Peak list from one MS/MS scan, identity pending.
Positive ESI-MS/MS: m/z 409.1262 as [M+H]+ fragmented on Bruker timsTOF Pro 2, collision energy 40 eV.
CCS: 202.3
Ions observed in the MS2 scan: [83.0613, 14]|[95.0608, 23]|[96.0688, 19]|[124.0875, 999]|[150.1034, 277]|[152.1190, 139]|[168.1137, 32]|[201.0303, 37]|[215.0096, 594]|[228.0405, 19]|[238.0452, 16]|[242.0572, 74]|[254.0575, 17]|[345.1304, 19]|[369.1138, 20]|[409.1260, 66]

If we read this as [M+H]+, the neutral should be 409.1262 - 1.0073 = 408.1189 Da.
formula_candidates=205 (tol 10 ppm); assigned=C17H18F2N6O2S; error=+2.3 ppm; rdbe=11
Explained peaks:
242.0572 C10H10F2N3S+, loss of C7H9N3O2
215.0096 C8H5F2N2OS+, loss of C9H14N4O
124.0875 C6H10N3+, loss of C11H9F2N3O2S
Final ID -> Cc1cc(N2CCC(NC(=O)c3cc4c(C(F)F)nn(C)c4s3)C2=O)n(C)n1 | C17H18F2N6O2S
